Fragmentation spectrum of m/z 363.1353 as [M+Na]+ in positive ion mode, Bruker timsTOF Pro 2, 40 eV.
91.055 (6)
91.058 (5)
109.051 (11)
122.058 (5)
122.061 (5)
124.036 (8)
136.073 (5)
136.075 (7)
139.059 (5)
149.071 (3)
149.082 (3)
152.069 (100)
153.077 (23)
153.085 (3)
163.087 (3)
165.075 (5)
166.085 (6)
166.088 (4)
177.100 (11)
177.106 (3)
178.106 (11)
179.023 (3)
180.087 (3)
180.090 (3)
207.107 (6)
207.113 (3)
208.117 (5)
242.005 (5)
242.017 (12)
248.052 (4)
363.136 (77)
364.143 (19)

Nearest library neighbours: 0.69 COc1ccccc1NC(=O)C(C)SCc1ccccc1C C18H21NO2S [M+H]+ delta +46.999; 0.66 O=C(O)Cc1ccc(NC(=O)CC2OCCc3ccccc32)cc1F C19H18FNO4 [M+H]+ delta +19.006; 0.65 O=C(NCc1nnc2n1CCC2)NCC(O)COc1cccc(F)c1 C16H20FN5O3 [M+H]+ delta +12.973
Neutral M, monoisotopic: 340.1457
Composition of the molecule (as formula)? C16H24N2O4S
Molecular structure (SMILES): O=C(NCCCO)C1CCN(S(=O)(=O)Cc2ccccc2)CC1
